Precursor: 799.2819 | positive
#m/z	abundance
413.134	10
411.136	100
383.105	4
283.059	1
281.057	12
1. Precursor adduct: [2M+Na]+
2. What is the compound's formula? C20H24N2O4S
3. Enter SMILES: O=C(NC1(c2ccccc2)CCC1)c1ccc(S(=O)(=O)N2CCCCC2)o1
4. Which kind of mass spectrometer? Bruker timsTOF Pro 2
5. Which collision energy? 60 eV
6. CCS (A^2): 267.9
